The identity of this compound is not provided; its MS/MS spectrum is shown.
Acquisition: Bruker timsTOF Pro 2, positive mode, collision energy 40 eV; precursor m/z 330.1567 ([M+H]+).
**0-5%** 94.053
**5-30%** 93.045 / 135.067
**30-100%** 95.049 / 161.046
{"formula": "C16H19N5O3", "smiles": "COCCN(Cc1ccc(C)o1)C(=O)Nc1nnc2ccccn12"}
